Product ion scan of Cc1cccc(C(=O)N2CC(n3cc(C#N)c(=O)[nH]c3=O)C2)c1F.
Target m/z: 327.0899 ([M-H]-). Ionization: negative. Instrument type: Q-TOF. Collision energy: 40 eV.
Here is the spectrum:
66.000=8 | 90.009=3 | 109.046=3 | 119.025=6 | 136.015=100 | 162.032=62 | 177.045=13 | 177.049=4 | 177.051=3 | 235.061=3 | 264.084=3
CCS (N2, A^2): 183.1
